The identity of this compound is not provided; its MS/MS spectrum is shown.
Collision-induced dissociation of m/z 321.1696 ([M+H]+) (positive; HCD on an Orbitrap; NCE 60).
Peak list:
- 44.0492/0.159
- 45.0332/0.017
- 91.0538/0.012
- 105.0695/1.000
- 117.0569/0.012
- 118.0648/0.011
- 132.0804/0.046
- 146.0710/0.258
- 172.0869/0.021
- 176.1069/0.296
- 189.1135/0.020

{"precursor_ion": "C19H21N4O+", "formula": "C19H20N4O", "rdbe": "12", "groups": "amide; benzene ring; pyridine; pyrazole", "smiles": "Cc1cccc(CC(=O)NCCn2ccc(-c3ccccn3)n2)c1"}
